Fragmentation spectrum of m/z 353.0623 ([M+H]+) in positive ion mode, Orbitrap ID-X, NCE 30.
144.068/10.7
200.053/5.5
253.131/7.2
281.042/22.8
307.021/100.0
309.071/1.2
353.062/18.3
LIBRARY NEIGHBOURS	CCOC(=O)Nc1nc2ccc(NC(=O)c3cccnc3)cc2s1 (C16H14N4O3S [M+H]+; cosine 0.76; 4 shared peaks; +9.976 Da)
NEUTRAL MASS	352.0551
FORMULA	C15H16N2O4S2
FRAGMENTS	307.021 C13H11N2O3S2+, 281.042 C12H13N2O2S2+, 200.053 C12H10NS+
NEUTRAL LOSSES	C2H6O (ethanol) to 307.021
SMILES	CCOC(=O)NS(=O)(=O)c1cnccc1Sc1cccc(C)c1
